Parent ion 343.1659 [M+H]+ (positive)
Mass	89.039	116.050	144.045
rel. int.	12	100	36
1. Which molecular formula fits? C19H22N2O4
2. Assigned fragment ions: 144.045 C9H6NO+, 116.050 C8H6N+, 89.039 C7H5+
3. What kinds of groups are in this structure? carboxylic acid, amide, benzene ring, indole, piperidine
4. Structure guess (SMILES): O=C(O)C1CCOC1C1CCN(C(=O)c2ccc3[nH]ccc3c2)CC1
5. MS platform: Bruker timsTOF Pro 2
6. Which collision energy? 60 eV
7. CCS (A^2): 185.9
